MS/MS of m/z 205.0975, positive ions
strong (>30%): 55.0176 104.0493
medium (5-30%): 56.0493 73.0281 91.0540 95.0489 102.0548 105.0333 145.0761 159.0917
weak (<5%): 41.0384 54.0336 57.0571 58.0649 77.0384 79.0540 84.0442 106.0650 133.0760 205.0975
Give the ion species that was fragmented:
[M+H]+
Which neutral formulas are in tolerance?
C11H12N2O2 (+1.7 ppm), C8H13FN2O3 (-3.9 ppm)
Which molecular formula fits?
C11H12N2O2
What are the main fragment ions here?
159.0917 C10H11N2+, 145.0761 C9H9N2+, 104.0493 C7H6N+, 102.0548 C4H8NO2+, 73.0281 C3H5O2+, 56.0493 C3H6N+, 55.0176 C3H3O+
What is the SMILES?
O=C(O)C1CN=C(c2ccccc2)NC1
Which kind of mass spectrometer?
Orbitrap ID-X
Collision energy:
60% (normalized)
